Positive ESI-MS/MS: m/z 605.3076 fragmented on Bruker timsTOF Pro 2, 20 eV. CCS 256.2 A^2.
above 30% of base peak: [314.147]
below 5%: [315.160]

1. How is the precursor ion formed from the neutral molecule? [2M+Na]+
2. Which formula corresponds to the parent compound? C15H21N3O3
3. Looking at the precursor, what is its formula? C30H42N6NaO6+
4. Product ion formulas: 314.147 C15H21N3NaO3+
